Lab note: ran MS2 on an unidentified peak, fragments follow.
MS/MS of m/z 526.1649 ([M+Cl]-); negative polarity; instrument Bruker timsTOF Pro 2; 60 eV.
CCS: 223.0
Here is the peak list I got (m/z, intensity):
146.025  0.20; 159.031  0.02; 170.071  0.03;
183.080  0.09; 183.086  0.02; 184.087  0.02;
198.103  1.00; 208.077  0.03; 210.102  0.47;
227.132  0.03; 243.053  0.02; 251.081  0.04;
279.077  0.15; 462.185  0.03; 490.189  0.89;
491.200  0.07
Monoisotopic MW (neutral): 491.1957. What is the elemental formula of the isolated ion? C29H25ClN5O3-. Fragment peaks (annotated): 491.200 C29H25N5O3-; 490.189 C29H24N5O3-; 279.077 C16H11N2O3-; 251.081 C15H11N2O2-; 208.077 C14H10NO-; 198.103 C12H12N3-; 146.025 C8H4NO2-. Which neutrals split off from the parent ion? Cl (a chlorine radical) to 491.200; ClH (hydrogen chloride) to 490.189. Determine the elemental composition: C29H25N5O3. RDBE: 20. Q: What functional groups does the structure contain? amide, imide, benzene ring, piperidine. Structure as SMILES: O=C(c1cccc(CN2C(=O)c3ccccc3C2=O)c1)N1CCC(c2nc(-c3ccccc3)n[nH]2)CC1.
